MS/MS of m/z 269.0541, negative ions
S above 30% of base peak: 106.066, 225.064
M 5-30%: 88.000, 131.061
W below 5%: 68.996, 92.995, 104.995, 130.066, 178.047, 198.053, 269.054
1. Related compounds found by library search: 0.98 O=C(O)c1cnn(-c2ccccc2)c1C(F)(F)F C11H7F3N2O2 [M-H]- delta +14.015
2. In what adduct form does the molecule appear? [M-H]-
3. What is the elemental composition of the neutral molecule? C12H9F3N2O2
4. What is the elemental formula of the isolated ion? C12H8F3N2O2-
5. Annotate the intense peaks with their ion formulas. 225.064 C11H8F3N2-
6. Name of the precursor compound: 1-(3-methylphenyl)-5-(trifluoromethyl)-1H-pyrazole-4-carboxylic acid
7. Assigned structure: Cc1cccc(-n2ncc(C(=O)O)c2C(F)(F)F)c1
8. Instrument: Orbitrap ID-X
9. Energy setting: merged NCE 15/20/60
